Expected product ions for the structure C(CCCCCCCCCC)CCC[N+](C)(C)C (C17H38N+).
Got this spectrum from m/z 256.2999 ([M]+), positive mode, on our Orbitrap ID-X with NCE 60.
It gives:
strong, > 30 % at m/z 60.081 [C3H10N+].
medium, 5–30 % at m/z 41.039 [C3H5+], 43.054 [C3H7+], 44.049 [C2H6N+], 57.070 [C4H9+], 58.065 [C3H8N+].
weak, ≤ 5 % at m/z 45.057 [C2H7N+], 71.085 [C5H11+], 256.300 [C17H38N+].
